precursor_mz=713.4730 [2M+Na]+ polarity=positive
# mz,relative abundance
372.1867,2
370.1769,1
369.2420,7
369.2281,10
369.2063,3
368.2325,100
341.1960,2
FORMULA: C20H31N3O2
INSTRUMENT: Bruker timsTOF Pro 2
COLLISION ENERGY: 20 eV
CCS: 269.3
